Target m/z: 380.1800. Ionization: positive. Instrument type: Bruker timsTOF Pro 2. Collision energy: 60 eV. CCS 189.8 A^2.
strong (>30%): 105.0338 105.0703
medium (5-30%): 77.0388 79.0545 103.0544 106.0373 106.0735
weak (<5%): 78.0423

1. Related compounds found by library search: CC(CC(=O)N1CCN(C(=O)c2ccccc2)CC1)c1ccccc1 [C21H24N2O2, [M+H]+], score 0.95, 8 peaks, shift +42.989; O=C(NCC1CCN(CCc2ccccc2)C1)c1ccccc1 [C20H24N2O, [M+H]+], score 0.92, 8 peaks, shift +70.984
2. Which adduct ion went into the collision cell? [M+H]+
3. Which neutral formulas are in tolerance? C16H30ClF4NS (+1.0 ppm), C22H25N3OS (+2.3 ppm), C16H25ClF3N5 (-6.2 ppm); 75 CHNOPSFCl formulas within 10 ppm
4. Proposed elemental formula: C22H25N3OS
5. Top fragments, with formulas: 105.0703 C8H9+, 105.0338 C7H5O+, 103.0544 C8H7+, 79.0545 C6H7+, 77.0388 C6H5+
6. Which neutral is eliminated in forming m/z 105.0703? C14H17N3OS
7. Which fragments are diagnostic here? 105.0338 = benzoyl, 77.0388 = phenyl
8. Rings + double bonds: 12
9. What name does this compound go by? N-{[4-({ethyl[(2-methylphenyl)methyl]amino}methyl)-1,3-thiazol-2-yl]methyl}benzamide
10. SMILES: CCN(Cc1csc(CNC(=O)c2ccccc2)n1)Cc1ccccc1C
